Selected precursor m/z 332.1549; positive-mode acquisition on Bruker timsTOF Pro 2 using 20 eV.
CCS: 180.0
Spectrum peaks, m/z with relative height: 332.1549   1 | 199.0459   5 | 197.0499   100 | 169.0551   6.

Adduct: [M+H]+
Formula: C16H21N5OS
Groups: amide; thioether; benzene ring; pyrimidine
Smiles: CC(Sc1nc(N)cc(N)n1)C(=O)NCC(C)c1ccccc1
